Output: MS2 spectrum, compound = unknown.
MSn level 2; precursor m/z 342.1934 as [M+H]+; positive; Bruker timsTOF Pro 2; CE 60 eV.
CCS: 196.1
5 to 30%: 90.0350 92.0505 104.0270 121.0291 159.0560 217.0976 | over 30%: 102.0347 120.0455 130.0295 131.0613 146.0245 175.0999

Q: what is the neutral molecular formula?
C18H23N5O2
SMILES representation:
CC(C)(C)n1cc(C(=O)Nc2ccc(C(=O)N3CCCC3)cc2)nn1
